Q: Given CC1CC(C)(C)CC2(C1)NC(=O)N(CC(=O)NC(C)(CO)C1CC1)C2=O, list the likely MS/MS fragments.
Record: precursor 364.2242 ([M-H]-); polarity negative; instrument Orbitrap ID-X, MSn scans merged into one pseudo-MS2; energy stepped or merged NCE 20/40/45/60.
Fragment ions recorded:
strong (>30%): 169.0982 206.1187 209.1295 223.1453 364.2242
medium (5-30%): 41.9983 114.0925 162.1289 178.1237
weak (<5%): 71.0250 146.0975 191.0952
